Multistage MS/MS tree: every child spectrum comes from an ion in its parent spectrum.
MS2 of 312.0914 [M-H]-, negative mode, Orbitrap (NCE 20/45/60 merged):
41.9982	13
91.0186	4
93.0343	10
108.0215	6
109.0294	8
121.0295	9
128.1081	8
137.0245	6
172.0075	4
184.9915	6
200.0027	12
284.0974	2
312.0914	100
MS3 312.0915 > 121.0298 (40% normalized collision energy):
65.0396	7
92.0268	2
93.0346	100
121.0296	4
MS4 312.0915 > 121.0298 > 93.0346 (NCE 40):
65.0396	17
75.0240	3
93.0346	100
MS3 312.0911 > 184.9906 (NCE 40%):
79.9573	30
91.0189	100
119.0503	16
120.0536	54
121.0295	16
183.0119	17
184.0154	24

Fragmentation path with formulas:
C14H18NO5S- -(C7H13NO3S)-> C7H5O2- -(CO)-> C6H5O-
C14H18NO5S- -(C7H13NO)-> C7H5O4S-
1. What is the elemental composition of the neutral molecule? C14H19NO5S
2. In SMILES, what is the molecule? CC(C)C(C)CC(=O)NS(=O)(=O)c1ccc2c(c1)OCO2
